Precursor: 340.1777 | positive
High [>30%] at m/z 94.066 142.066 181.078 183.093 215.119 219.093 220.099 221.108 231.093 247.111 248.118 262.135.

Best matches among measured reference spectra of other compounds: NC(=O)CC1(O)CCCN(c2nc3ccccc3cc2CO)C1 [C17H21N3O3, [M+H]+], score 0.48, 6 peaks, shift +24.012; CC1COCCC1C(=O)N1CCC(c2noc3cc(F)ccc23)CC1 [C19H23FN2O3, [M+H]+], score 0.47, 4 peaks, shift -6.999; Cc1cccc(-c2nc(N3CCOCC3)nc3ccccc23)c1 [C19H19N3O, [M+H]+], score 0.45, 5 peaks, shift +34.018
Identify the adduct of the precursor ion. [M+H]+
Possible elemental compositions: C18H21N5O2 (+2.6 ppm), C17H26ClN3O2 (-2.7 ppm), C10H26ClN9S (-4.8 ppm), C13H21F4N5O (+6.5 ppm), C15H31ClNO3P (-7.6 ppm); 33 CHNOPSFCl formulas within 10 ppm
What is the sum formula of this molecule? C18H21N5O2
Peak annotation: 221.108 C15H13N2+; 220.099 C15H12N2+; 219.093 C15H11N2+; 215.119 C13H15N2O+; 183.093 C12H11N2+; 181.078 C12H9N2+; 142.066 C10H8N+
Canonical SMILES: COC1CN(c2nc3ccccc3cc2CO)CC1c1cn(C)nn1
Title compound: {2-[(3S,4S)-3-methoxy-4-(1-methyl-1H-1,2,3-triazol-4-yl)pyrrolidin-1-yl]quinolin-3-yl}methanol
MS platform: Bruker timsTOF Pro 2
Collision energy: 40 eV
CCS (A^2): 178.6
